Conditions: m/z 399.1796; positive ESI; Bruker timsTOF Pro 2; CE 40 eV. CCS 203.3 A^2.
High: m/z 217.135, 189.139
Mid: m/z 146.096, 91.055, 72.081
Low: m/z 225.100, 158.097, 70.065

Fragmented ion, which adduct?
[M+Na]+
Neutral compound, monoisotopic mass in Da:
376.1899
Parent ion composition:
C22H24N4NaO2+
Exercise: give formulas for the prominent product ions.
217.135 C13H17N2O+; 189.139 C12H17N2+; 72.081 C4H10N+
Determine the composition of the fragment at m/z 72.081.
C4H10N+
If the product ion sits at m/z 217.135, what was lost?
C9H7N2NaO
Substructure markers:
91.055 = benzyl/tropylium, 70.065 = pyrrolinium (proline/pyrrolidine immonium)
Formula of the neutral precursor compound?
C22H24N4O2
Degrees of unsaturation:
13
Q: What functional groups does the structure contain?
lactam, tertiary amine, benzene ring
Output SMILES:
Cc1ccccc1-c1nc(CN(C)C2CCN(Cc3ccccc3)C2=O)no1
